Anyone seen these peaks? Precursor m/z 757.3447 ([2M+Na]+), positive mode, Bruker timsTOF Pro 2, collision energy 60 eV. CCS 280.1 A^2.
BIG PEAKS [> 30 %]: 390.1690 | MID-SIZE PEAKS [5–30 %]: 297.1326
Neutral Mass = 367.1784
Formula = C22H25NO4
Precursor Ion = C44H50N2NaO8+
Rdbe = 11
